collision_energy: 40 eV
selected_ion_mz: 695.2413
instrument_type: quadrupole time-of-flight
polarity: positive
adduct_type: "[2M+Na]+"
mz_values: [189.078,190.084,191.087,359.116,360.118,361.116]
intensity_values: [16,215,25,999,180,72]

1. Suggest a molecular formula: C15H20N4O3S
2. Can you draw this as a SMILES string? Cc1ccc(C)c(S(=O)(=O)Nc2c(C(C)C)n[nH]c2C(N)=O)c1
